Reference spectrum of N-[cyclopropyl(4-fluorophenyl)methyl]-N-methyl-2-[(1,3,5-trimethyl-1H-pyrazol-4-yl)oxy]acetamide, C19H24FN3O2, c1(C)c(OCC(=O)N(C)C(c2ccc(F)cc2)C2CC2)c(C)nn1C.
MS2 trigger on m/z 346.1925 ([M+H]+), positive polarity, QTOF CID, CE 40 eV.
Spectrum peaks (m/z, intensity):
- Big peaks (> 30 %): 109.045, 149.076
- Mid-size peaks (5–30 %): 125.072, 127.087, 129.070, 134.053, 139.087, 147.061
CCS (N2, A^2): 184.2
